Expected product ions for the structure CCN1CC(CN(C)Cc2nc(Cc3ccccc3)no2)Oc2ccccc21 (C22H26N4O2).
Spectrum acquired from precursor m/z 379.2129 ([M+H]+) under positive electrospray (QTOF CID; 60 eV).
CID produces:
strong (>30%): 84.0808 [C5H10N+]
medium (5-30%): 91.0545 [C7H7+] 120.0446 [C7H6NO+] 148.0762 [C9H10NO+]
weak (<5%): 93.0331 [C6H5O+] 146.0601 [C9H8NO+] 174.0912 [C11H12NO+]
